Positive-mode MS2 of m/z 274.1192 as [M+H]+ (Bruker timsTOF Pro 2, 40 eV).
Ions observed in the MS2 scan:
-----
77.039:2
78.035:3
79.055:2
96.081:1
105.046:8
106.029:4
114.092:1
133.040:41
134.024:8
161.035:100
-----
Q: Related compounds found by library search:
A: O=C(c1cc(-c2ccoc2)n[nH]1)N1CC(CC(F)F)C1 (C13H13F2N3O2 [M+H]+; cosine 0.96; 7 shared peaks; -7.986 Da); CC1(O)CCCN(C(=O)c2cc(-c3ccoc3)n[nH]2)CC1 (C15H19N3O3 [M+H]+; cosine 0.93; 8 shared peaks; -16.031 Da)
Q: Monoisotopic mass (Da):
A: 273.1113
Q: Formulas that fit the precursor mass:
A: C9H18F3N3OS (-1.3 ppm), C14H15N3O3 (+2.1 ppm), C10H19F3NO2P (+5.0 ppm), C9H16ClN7O (+5.3 ppm), C9H21FNO5P (-8.1 ppm); 24 CHNOPSFCl formulas within 10 ppm
Q: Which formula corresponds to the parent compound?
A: C14H15N3O3
Q: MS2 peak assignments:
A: 161.035 C8H5N2O2+; 133.040 C7H5N2O+; 105.046 C6H5N2+
Q: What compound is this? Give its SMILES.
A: O=C(c1cc(-c2ccoc2)n[nH]1)N1CC2C(CO)C2C1
Q: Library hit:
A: [(1R,5S,6R)-3-[3-(furan-3-yl)-1H-pyrazole-5-carbonyl]-3-azabicyclo[3.1.0]hexan-6-yl]methanol
